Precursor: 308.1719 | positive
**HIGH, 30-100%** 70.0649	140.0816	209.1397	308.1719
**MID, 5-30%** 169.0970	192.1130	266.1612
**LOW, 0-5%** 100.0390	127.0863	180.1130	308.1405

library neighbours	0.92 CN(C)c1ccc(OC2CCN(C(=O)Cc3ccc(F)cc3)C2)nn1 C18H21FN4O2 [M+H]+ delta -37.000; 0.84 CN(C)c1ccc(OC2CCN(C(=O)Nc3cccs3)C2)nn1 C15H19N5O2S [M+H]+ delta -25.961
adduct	[M+H]+
candidate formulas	C14H21N5O3 (+0.6 ppm), C12H23F2N5S (+1.3 ppm), C9H22ClN9O (+3.4 ppm), C12H26N3O4P (-4.8 ppm); 8 CHNOPSFCl formulas within 5 ppm
formula	C14H21N5O3
fragments	209.1397 C10H17N4O+; 140.0816 C6H10N3O+; 70.0649 C4H8N+
diagnostic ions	70.0649 = pyrrolinium (proline/pyrrolidine immonium)
rdbe	7
groups	amide; pyrrolidine
smiles	O=C(C)NCC(=O)N1CCC(Oc2ccc(N(C)C)nn2)C1
instrument	Orbitrap ID-X
collision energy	NCE 20
